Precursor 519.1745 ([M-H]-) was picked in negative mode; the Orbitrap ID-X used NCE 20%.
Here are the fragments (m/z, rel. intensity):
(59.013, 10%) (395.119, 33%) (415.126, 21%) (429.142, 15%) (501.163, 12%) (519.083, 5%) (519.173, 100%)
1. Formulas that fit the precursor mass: C26H27F3N2O6 (-0.7 ppm), C22H31F6O5P (+0.9 ppm), C24H36Cl2FN2O3P (-1.3 ppm), C17H33ClF4N2O9 (+1.4 ppm); 221 CHNOPSFCl formulas within 5 ppm
2. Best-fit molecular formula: C26H27F3N2O6
3. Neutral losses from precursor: H2O (water) to 501.163
4. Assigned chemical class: N-alkylindoles
5. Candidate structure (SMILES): CC(C)(CO)c1cc2cc(NC(=O)C3(c4ccc5c(c4)OC(F)(F)O5)CC3)c(F)cc2n1CC(O)CO
6. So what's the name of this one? Tezacaftor
